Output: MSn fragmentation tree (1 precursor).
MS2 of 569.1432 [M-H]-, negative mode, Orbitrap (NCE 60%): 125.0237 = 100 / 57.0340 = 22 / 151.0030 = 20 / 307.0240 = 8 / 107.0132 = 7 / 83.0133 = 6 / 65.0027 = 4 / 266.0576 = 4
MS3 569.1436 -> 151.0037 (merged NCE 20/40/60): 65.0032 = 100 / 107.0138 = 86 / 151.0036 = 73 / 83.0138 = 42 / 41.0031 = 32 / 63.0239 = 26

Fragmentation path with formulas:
C32H25O10- -(C25H22O6)-> C7H3O4-
Based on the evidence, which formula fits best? C32H26O10
Superclass/class: Phenylpropanoids and polyketides > Flavonoids > Biflavonoids and polyflavonoids
NP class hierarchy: Shikimates and Phenylpropanoids > Flavonoids
Predicted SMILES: COc1ccc(C2Oc3cc(O)cc(O)c3C(=O)C2C2C(=O)c3c(O)cc(O)cc3OC2c2ccc(OC)cc2)cc1
What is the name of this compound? (-)-CHAMAEJASMENIN B
Typical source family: Thymelaeaceae
